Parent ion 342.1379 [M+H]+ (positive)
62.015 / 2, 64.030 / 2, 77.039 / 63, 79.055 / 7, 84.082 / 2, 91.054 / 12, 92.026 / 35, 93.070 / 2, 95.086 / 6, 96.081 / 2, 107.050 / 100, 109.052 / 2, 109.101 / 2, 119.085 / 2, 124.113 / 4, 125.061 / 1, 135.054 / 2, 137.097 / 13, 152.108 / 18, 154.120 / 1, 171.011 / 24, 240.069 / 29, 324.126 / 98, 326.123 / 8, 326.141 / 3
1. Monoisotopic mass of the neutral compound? 341.1297
2. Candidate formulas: C15H21FN3O3P (+0.5 ppm), C17H19N5OS (-1.2 ppm), C16H23NO5S (+2.7 ppm), C15H26Cl2FNO2 (-5.4 ppm), C12H17ClFN9 (+7.8 ppm); 53 CHNOPSFCl formulas within 10 ppm
3. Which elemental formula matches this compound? C16H23NO5S
4. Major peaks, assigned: 324.126 C16H22NO4S+, 240.069 C11H14NO3S+, 171.011 C7H7O3S+, 152.108 C9H14NO+, 137.097 C9H13O+, 107.050 C7H7O+, 92.026 C6H4O+, 77.039 C6H5+
5. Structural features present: carboxylic acid, methoxy, sulfonamide, benzene ring, piperidine
6. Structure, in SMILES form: COc1cccc(S(=O)(=O)N2CCCCC2CCCC(=O)O)c1
7. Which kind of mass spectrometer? Bruker timsTOF Pro 2
8. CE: stepped 20/40/60 eV
9. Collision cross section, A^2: 170.6
